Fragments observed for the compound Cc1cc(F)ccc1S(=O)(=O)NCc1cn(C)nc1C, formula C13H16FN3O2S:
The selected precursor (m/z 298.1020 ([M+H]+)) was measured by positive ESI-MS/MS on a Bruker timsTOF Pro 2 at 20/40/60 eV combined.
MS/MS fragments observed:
strong (>30%): 97.0762 [C5H9N2+] 109.0450 [C7H6F+] 109.0763 [C6H9N2+] 298.1025 [C13H17FN3O2S+]
medium (5-30%): 68.0496 80.0494 [C5H6N+] 83.0290 83.0604 [C4H7N2+] 93.0448 [C5H5N2+] 110.0732 124.0874 [C6H10N3+] 173.0073 [C7H6FO2S+]
Collision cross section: 167.6
